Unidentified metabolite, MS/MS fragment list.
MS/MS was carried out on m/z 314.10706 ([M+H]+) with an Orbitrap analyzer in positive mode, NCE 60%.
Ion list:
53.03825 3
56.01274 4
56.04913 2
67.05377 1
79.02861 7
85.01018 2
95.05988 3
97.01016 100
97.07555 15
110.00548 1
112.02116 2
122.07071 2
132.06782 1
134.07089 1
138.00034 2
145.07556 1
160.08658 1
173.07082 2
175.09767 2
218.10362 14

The [M+H]+ assignment implies a neutral mass of 314.10706 - 1.0073 = 313.0998 Da.
Mass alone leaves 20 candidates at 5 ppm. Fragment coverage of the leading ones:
C15H15N5OS +0.2 ppm, 100%
C7H17ClFN9S -0.8 ppm, 96%
C12H16FN5O2S -3.5 ppm, 100%
C12H13F2N5O3 +3.6 ppm, 100%
NOTE: C15H15N5OS and C12H13F2N5O3 tie on coverage -> reporting C15H15N5OS (+0.2 ppm, RDBE 11)
Working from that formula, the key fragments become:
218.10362 C10H12N5O+, loss of C5H4S
97.07555 C5H9N2+, loss of C10H7N3OS
97.01016 C5H5S+, loss of C10H11N5O
79.02861 C4H3N2+, loss of C11H13N3OS
56.01274 C2H2NO+, loss of C13H14N4S
Structure: Cc1cc(C)n(-c2ccc(C(=O)NCc3cccs3)nn2)n1 (C15H15N5OS).
